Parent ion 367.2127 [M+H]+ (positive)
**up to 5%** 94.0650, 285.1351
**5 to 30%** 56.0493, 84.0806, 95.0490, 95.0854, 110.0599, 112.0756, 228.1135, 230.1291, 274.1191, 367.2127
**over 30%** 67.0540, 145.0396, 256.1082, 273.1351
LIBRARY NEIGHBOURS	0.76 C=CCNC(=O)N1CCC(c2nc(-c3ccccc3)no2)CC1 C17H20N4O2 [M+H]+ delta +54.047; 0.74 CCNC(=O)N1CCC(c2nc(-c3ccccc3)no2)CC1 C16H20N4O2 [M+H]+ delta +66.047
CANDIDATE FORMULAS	C21H26N4O2 (-0.4 ppm), C14H23FN10O (+3.8 ppm), C19H31N2O3P (-4.9 ppm); 20 CHNOPSFCl formulas within 5 ppm
FORMULA	C21H26N4O2
DIAGNOSTIC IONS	84.0806 = tetrahydropyridinium (piperidine type)
GROUPS	urea; benzene ring; piperidine
SMILES	O=C(NCCC1=CCCC1)N1CCC(c2nc(-c3ccccc3)no2)CC1
INSTRUMENT	Orbitrap ID-X
COLLISION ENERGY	stepped or merged NCE 20/30/60
